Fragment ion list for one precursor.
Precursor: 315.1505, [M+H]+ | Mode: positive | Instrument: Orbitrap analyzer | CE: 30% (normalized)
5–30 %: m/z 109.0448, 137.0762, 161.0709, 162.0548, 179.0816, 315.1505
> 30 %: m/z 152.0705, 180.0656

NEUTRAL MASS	314.1431
FRAGMENTS	179.0816 C9H11N2O2+; 161.0709 C9H9N2O+; 109.0448 C7H6F+
DIAGNOSTIC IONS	109.0448 = fluorobenzyl
FORMULA	C18H19FN2O2
RDBE	10
SMILES	CC(Cc1ccccc1F)NC(=O)c1cc2c(cn1)OCCC2
